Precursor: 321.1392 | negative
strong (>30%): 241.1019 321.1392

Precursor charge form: [M-H]-
Candidate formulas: C15H22N4O2S (+0.4 ppm), C16H28Cl2O2 (-0.5 ppm), C12H23ClF4N2O (+9.2 ppm); 38 CHNOPSFCl formulas within 10 ppm
What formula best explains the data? C15H22N4O2S
Major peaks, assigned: 241.1019 C11H17N2O2S-
Which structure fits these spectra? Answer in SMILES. CC(C)(C)NS(=O)(=O)c1ccccc1CNCc1cc[nH]n1
Which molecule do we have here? N-tert-butyl-2-({[(1H-pyrazol-3-yl)methyl]amino}methyl)benzene-1-sulfonamide
MS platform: Bruker timsTOF Pro 2
Collision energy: 20 eV
Collision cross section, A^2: 180.2
